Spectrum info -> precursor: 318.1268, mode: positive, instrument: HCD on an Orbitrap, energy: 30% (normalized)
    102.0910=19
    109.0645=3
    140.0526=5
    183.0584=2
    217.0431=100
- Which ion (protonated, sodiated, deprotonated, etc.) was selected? [M+H]+
- Candidate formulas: C16H19N3O2S (-0.9 ppm), C14H13F2N7 (-1.7 ppm), C11H20ClN7S (+1.8 ppm), C9H19N9S2 (-3.0 ppm); 24 CHNOPSFCl formulas within 5 ppm
- Give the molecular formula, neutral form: C16H19N3O2S
- Precursor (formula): C16H20N3O2S+
- Key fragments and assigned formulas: 217.0431 C11H9N2OS+, 102.0910 C5H12NO+
- Report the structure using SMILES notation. Cc1ccc(-c2ncccc2NC(=O)N2CCCC2CO)s1
